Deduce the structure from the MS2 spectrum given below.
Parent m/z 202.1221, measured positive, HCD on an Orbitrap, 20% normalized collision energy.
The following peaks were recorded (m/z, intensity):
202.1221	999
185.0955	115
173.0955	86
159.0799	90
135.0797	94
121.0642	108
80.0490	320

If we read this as [M+H-H2O]+, the neutral should be 202.1221 + 17.0033 = 219.1254 Da.
Within 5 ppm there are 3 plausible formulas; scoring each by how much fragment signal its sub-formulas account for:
C13H17NO2 -2.5 ppm, 100%
C6H14FN7O +4.6 ppm, 39%
m/z 159.0799 unexplained by C6H14FN7O; explained by C13H17NO2 as C11H11O+.
Fragment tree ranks C13H17NO2 first (-2.5 ppm, RDBE 6).
Interpreting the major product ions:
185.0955 C13H13O+, loss of ammonia (H3N)
173.0955 C12H13O+, loss of CH3N
159.0799 C11H11O+, loss of C2H5N
135.0797 C9H11O+, loss of C4H5N
121.0642 C8H9O+, loss of C5H7N
80.0490 C5H6N+, loss of C8H10O
Output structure COc1ccc(C(=O)C2CCNCC2)cc1, formula C13H17NO2.
